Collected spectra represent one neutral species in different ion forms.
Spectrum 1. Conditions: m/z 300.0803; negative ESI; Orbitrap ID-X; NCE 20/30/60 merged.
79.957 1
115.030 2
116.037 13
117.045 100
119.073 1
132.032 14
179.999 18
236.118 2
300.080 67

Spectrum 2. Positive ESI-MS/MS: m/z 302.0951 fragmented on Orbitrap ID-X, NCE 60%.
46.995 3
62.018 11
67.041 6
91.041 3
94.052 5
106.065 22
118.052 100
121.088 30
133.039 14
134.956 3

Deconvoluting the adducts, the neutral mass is 301.0876 from 300.0803 as [M-H]-; 301.0878 from 302.0951 as [M+H]+.
Question: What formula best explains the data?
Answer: C15H15N3O2S
Question: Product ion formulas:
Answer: from the [M+H]+ precursor, 121.088 C8H11N+; 118.052 C7H6N2+; 106.065 C7H8N+
Question: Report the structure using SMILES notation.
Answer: CCc1cccc(NS(=O)(=O)c2c[nH]c3ncccc23)c1
